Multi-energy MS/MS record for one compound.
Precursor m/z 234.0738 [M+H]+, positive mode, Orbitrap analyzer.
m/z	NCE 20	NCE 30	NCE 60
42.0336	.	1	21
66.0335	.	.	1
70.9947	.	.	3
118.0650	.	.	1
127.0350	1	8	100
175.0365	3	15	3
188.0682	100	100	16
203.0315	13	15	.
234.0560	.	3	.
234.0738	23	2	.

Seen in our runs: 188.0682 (C9H9F3N+) tops the low-energy scan, 127.0350 (C7H5F2+) tops the high-energy scan.
Q: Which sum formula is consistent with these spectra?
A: C10H10F3NO2
Q: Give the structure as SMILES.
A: CNC(C(=O)O)c1ccc(C(F)(F)F)cc1
